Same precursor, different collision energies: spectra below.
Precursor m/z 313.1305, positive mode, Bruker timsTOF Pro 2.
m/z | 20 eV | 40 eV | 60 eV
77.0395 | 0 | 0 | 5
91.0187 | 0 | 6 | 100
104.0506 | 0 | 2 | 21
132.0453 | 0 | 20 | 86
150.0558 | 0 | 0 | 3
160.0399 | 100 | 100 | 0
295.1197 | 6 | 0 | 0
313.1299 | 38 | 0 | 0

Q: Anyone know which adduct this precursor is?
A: [M+H]+
Q: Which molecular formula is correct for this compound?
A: C16H16N4O3
Q: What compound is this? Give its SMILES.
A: Cc1nc2cc(C(=O)NC3CC(O)C3n3cccn3)ccc2o1
